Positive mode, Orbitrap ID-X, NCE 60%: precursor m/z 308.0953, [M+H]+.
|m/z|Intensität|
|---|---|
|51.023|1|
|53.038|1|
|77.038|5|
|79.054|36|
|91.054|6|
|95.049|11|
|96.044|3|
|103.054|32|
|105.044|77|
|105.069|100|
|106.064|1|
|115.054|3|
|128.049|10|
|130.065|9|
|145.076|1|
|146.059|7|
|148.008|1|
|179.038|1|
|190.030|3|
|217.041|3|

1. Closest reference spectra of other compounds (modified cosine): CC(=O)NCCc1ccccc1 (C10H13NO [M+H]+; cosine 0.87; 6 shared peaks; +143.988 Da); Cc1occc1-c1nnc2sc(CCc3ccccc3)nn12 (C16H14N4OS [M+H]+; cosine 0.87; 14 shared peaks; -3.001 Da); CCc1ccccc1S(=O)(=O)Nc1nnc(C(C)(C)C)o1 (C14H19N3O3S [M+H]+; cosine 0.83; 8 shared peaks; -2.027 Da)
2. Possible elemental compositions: C15H15ClFN3O (-2.4 ppm), C7H17Cl2F2N7 (-3.4 ppm), C16H10FN5O (+3.5 ppm), C16H13N5S (-3.7 ppm), C17H19Cl2N (-4.7 ppm); 24 CHNOPSFCl formulas within 5 ppm
3. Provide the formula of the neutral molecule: C16H13N5S
4. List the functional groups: benzene ring, pyridine
5. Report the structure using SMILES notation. c1ccc(CCc2nn3c(-c4ccccn4)nnc3s2)cc1
